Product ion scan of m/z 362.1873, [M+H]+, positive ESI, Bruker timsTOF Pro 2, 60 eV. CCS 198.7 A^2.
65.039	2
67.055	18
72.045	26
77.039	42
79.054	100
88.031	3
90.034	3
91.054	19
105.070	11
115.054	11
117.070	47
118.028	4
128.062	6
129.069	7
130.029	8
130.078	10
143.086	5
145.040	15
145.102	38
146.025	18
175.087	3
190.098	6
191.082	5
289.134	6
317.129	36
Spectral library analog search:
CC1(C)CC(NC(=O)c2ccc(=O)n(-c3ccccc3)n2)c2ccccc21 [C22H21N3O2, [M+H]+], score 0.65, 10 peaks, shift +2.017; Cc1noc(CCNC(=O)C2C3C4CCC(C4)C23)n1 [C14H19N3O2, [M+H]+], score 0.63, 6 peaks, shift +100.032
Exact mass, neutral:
361.1790
Candidate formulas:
C16H29Cl2N5 (+0.1 ppm), C10H26F2N7O3P (-0.7 ppm), C22H23N3O2 (+2.8 ppm), C9H25F2N9O2S (-5.5 ppm), C15H28N3O5P (+9.3 ppm); 57 CHNOPSFCl formulas within 10 ppm
What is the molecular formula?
C22H23N3O2
Which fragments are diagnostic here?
77.039 = phenyl
Translate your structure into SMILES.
C1C2C3CC4C2C2C1C3C(c1nc(-c3cccc(C(=O)N(C)C)c3)no1)C42
